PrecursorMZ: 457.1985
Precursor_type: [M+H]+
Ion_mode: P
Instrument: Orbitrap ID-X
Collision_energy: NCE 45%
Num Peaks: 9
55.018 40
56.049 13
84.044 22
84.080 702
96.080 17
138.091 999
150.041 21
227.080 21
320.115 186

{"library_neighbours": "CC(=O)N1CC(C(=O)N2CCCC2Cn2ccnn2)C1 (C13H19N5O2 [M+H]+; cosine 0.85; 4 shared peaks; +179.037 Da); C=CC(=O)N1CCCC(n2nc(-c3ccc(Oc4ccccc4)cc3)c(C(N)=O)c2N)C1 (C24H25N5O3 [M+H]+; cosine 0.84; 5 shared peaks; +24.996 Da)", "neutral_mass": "456.1910", "formula": "C25H24N6O3", "diagnostic_ions": "84.080 = tetrahydropyridinium (piperidine type)", "smiles": "C=CC(=O)N1CCCC(n2c(=O)n(-c3ccc(Oc4ccccc4)cc3)c3c(N)ncnc32)C1"}
